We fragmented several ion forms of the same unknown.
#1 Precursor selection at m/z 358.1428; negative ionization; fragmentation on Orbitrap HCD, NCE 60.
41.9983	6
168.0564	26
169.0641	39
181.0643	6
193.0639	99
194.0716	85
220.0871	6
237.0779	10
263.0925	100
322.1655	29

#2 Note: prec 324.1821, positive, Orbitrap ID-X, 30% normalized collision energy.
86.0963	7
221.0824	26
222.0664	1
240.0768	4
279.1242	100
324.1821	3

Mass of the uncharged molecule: 323.1734 from 358.1428 as [M+Cl]-, 323.1748 from 324.1821 as [M+H]+.
- Formula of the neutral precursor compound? C18H21N5O
- Top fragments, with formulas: from the [M+H]+ precursor, 279.1242 C16H15N4O+; 221.0824 C13H9N4+; 86.0963 C5H12N+
- Annotated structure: CC(CN(C)C)NC(=O)c1cccc2[nH]c(-c3ccncc3)nc12
